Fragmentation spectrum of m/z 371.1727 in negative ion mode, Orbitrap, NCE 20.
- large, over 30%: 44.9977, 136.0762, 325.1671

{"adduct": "[M+HCOO]-", "candidate_formulas": "C18H22N4O2 (+0.7 ppm), C11H22N10S (-1.4 ppm), C18H30OS2 (+2.1 ppm), C15H26ClF3N2 (+2.6 ppm), C17H26O6 (+4.8 ppm); 17 CHNOPSFCl formulas within 5 ppm", "formula": "C18H22N4O2", "smiles": "CCOc1cccc(NC(=O)NC2CCN(c3ccccn3)C2)c1"}
